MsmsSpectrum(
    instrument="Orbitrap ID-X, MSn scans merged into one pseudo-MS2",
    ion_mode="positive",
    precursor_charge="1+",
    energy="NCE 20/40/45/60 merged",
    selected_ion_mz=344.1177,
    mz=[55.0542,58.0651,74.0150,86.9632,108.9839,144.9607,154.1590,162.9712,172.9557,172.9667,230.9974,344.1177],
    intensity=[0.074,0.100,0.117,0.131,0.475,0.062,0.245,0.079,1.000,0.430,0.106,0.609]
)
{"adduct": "[M+H]+", "candidate_formulas": "C17H23Cl2NO2 (-0.5 ppm), C11H18ClN9S (+2.9 ppm), C15H22ClN3O2S (-5.0 ppm); 34 CHNOPSFCl formulas within 5 ppm", "formula": "C17H23Cl2NO2", "precursor_ion": "C17H24Cl2NO2+", "fragments": "230.9974 C10H9Cl2O2+; 172.9557 C7H3Cl2O+; 162.9712 C6H5Cl2O+; 154.1590 C10H20N+; 108.9839 C6H2Cl+; 74.0150 C6H2+; 58.0651 C3H8N+; 55.0542 C4H7+", "groups": "ester; tertiary amine; benzene ring; piperidine; aryl chloride", "smiles": "CC(CN1C(C)CCCC1C)OC(=O)c1ccc(Cl)cc1Cl"}
